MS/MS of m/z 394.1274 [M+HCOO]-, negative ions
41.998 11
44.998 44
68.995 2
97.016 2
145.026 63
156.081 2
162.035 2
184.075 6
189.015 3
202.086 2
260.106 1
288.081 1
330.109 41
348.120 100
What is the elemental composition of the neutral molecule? C19H18F3NO2. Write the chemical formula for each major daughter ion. 348.120 C19H17F3NO2-; 41.998 CNO-. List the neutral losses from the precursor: CH2O2 (formic acid from the adduct) to 348.120. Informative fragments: 41.998 = cyanate. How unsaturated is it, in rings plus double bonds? 10. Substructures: amide, alcohol, benzene ring, trifluoromethyl. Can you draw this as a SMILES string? O=C(NCC1(O)CCc2ccccc2C1)c1ccccc1C(F)(F)F. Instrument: Orbitrap ID-X. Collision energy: merged NCE 15/20/60.
